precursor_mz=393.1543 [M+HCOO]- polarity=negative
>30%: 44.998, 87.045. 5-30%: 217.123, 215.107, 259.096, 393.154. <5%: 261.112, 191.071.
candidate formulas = C18H19F3N4 (-0.2 ppm), C14H24F4O5 (+0.3 ppm), C13H17FN10O (-2.8 ppm), C19H24O6 (-3.4 ppm); 32 CHNOPSFCl formulas within 5 ppm
formula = C19H24O6
class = Prenol lipids / Terpene lactones
groups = ester, lactone, ketone, alcohol
smiles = C=C1C(=O)OC2C=C(C)C(=O)C=CC(C)(O)CC(OC(=O)C(C)C)C12
name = tagitinin C
instrument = Orbitrap ID-X
collision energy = 15% (normalized)
